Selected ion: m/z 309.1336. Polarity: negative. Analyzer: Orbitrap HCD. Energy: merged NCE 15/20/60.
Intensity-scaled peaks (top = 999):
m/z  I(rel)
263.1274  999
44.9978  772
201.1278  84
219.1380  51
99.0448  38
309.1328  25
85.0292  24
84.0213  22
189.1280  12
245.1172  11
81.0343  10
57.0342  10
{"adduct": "[M+HCOO]-", "fragments": "263.1274 C15H19O4-; 219.1380 C14H19O2-; 201.1278 C14H17O-; 44.9978 CHO2-", "neutral_losses": "CH2O2 (formic acid from the adduct) to 263.1274", "formula": "C15H20O4", "class": "Prenol lipids / Terpene lactones", "np_class": "Terpenoids; Sesquiterpenoids; Germacrane sesquiterpenoids", "smiles": "C=C1C(=O)OC2C=C(C)CCC=C(CO)CC(O)C12", "name": "(6Z,10E)-4-hydroxy-6-(hydroxymethyl)-10-methyl-3-methylidene-3a,4,5,8,9,11a-hexahydrocyclodeca[b]furan-2-one", "reported_from": "Viguiera linearis, Viguiera hypargyrea, Podanthus mitiqui, Inula salsoloides, among others"}
